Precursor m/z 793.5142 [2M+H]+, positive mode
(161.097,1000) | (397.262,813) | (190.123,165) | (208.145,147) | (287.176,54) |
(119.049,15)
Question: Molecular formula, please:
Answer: C23H32N4O2
Question: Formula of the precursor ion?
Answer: C46H65N8O4+
Question: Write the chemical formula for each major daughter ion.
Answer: 397.262 C23H33N4O2+; 190.123 C12H16NO+; 161.097 C11H13O+
Question: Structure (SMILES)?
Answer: Cc1nn(C)c(C)c1C1C(CNCc2cccc3c2OC(C)(C)C3)CC(=O)N1C
Question: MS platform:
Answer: Bruker timsTOF Pro 2
Question: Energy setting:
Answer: 20/40/60 eV combined
Question: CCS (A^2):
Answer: 287.4
